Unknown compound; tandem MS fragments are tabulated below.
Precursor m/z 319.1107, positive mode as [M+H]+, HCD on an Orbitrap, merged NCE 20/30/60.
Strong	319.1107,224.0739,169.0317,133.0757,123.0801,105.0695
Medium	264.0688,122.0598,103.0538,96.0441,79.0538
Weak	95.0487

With [M+H]+ as the ion type, we get M = 319.1107 - 1.0073 = 318.1034.
Formula: C16H18N2O3S, -1.2 ppm, RDBE 9 (one of 35 candidates at 5 ppm).
What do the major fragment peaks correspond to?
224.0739 C11H14NO2S+, loss of C5H5NO
169.0317 C8H9O2S+, loss of C8H10N2O
133.0757 C8H9N2+, loss of C8H10O3S
105.0695 C8H9+, loss of C8H10N2O3S
103.0538 C8H7+, loss of C8H12N2O3S
Fragment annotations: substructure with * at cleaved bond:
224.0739 *C1CN(S(=O)(=O)c2ccc(C)c(C)c2)C1
169.0317 *S(=O)(=O)c1ccc(C)c(C)c1
105.0695 *c1ccc(C)c(C)c1
103.0538 *c1ccc(C)c(C)c1
The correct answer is 3-{[1-(3,4-dimethylbenzenesulfonyl)azetidin-3-yl]oxy}pyridine, C16H18N2O3S, SMILES Cc1ccc(S(=O)(=O)N2CC(Oc3cccnc3)C2)cc1C.
